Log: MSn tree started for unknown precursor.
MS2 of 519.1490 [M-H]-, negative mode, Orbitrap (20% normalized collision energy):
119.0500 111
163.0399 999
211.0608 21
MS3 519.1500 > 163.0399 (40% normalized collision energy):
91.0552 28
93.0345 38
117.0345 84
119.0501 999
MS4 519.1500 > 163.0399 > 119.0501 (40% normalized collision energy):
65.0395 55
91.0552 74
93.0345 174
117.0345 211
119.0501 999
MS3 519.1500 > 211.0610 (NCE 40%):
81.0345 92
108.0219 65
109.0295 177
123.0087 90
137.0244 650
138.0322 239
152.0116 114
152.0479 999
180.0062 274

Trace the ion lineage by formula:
C25H27O12- -(C16H20O9)-> C9H7O3- -(CO2)-> C8H7O-
C25H27O12- -(C15H16O7)-> C10H11O5-
Formula	C25H28O12
Smiles	COc1cc(C(=O)OCC2OC(Oc3ccccc3C=CC(=O)O)C(O)C(O)C2O)cc(OC)c1OC
